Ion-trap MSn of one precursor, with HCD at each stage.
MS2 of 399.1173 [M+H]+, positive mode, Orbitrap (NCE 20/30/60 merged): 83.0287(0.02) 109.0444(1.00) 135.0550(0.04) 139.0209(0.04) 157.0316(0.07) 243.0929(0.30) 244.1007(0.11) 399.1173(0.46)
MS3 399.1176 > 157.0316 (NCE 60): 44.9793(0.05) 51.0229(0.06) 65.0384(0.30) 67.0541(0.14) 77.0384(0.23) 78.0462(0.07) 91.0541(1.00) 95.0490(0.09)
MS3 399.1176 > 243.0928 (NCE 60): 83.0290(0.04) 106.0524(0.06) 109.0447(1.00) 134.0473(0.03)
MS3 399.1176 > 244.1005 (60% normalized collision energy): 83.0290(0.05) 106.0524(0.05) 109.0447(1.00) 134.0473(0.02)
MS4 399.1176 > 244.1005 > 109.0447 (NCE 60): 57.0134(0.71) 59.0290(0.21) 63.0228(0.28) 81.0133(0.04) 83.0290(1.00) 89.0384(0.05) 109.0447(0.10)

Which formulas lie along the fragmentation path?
C21H20FN2O3S+ -(C14H11FN2O)-> C7H9O2S+
C21H20FN2O3S+ -(C7H8O2S)-> C14H12FN2O+
FORMULA	C21H19FN2O3S
SMILES	Cc1ccc(S(=O)(=O)NN=Cc2ccc(OCc3ccccc3F)cc2)cc1
NAME	N'-{4-[(2-fluorobenzyl)oxy]benzylidene}-4-methylbenzenesulfonohydrazide
